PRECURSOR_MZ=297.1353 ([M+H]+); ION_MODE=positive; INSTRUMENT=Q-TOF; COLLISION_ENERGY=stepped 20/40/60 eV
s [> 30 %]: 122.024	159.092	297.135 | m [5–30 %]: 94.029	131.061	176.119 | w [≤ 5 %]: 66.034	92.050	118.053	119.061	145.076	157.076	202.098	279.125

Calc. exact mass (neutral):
296.1273
Anyone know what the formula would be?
C16H16N4O2
Can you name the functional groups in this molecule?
amide; benzene ring; pyridine; imidazole
Predicted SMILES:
O=C(NCCCc1nc2ccccc2[nH]1)c1ccc(O)nc1
What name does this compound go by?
N-[3-(1H-1,3-benzodiazol-2-yl)propyl]-6-hydroxypyridine-3-carboxamide
